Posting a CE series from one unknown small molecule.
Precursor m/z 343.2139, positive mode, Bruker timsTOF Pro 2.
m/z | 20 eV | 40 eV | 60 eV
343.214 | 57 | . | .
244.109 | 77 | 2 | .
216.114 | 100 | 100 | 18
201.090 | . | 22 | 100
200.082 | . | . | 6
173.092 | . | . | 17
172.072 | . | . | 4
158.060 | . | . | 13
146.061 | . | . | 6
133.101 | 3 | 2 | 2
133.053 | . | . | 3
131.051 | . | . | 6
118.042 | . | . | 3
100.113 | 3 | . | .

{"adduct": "[M+H]+", "fragments": "244.109 C13H14N3O2+, 216.114 C12H14N3O+, 158.060 C10H8NO+", "formula": "C19H26N4O2", "smiles": "COc1ccccc1-c1cc(N(C)CC(=O)N2CCCCCC2)n[nH]1"}
